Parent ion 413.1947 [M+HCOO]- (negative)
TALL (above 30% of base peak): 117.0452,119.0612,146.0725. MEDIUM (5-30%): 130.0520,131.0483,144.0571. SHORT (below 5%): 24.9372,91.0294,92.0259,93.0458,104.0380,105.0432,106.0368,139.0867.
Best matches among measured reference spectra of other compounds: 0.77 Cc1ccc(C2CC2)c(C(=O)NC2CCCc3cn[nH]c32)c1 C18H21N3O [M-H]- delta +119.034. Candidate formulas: C10H26FN10O2P (+0.8 ppm), C19H24N6O2 (+1.1 ppm), C24H29FS (-2.5 ppm), C18H31F3O2S (-8.7 ppm), C18H31ClF2O3 (+9.6 ppm); 54 CHNOPSFCl formulas within 10 ppm. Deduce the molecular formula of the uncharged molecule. C19H24N6O2. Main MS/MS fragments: 146.0725 C8H8N3-, 144.0571 C8H6N3-, 119.0612 C7H7N2-, 117.0452 C7H5N2-. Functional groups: urea; pyridine; imidazole; pyrazole. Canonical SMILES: CC(C)n1cc(C2OCCC2NC(=O)NCc2ccc3cncn3c2)cn1. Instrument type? Bruker timsTOF Pro 2. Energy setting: 60 eV. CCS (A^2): 211.4.
